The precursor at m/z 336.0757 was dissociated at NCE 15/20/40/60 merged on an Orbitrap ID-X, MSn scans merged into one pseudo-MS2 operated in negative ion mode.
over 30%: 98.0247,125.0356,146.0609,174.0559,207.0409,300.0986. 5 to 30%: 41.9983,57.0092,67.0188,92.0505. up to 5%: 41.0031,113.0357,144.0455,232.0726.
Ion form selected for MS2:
[M+Cl]-
Formula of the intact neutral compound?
C15H15N3O4
Connectivity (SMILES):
O=C(CCC(=O)Nc1ccccc1)NNC(=O)c1ccco1
